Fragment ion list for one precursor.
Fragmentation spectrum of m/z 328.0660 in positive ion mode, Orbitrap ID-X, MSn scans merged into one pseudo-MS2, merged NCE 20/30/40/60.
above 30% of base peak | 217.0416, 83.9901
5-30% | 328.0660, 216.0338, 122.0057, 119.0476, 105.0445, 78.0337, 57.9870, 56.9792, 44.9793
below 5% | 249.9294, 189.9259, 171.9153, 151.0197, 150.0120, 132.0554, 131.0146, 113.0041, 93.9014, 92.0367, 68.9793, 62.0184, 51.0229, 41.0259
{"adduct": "[M+H]+", "precursor_ion": "C15H11FN5OS+", "formula": "C15H10FN5OS", "smiles": "Fc1ccc(OCc2nnc3sc(-c4cccnc4)nn23)cc1"}
